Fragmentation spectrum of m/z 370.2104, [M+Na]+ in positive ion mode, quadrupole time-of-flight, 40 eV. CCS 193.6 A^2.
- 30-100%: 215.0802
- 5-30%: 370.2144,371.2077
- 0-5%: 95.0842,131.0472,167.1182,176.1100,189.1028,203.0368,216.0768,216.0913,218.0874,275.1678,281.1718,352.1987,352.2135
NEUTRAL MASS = 347.2209
PRECURSOR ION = C19H29N3NaO3+
FRAGMENTS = 215.0802 C10H12N2NaO2+
FORMULA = C19H29N3O3
RDBE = 7
GROUPS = amide; alcohol; piperidine; pyrimidine
SMILES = N1(C(=O)c2c(C)nc(C(C)(C)C)[nH]c2=O)CCC2(O)CCCCC2C1
NAME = 5-(4a-hydroxy-decahydroisoquinoline-2-carbonyl)-2-tert-butyl-6-methyl-3,4-dihydropyrimidin-4-one
